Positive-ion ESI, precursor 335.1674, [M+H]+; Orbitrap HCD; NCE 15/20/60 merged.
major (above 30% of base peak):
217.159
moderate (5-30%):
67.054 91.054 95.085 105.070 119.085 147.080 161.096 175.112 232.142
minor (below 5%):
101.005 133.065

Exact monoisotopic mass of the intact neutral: 334.1603
Which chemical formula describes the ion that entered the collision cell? C19H27O3S+
Which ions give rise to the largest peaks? 217.159 C15H21O+; 161.096 C11H13O+; 147.080 C10H11O+; 105.070 C8H9+; 95.085 C7H11+
Empirical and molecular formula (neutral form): C19H26O3S
Sum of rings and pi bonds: 7
State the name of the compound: Ues7BS5jmk
Candidate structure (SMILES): C1(C)C(OC(=O)C=CSC)CCC2=CC(=O)C(=C(C)C)CC21C
